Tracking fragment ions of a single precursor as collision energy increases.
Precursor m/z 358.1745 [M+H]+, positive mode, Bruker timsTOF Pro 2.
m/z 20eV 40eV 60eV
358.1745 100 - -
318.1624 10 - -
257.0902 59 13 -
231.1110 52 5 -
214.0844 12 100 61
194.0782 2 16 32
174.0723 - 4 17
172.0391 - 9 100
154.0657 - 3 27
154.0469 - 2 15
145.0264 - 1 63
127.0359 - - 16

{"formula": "C17H22F3N3O2", "smiles": "O=C(NC1CCOCC1)NC1CCN(c2ccccc2C(F)(F)F)C1"}
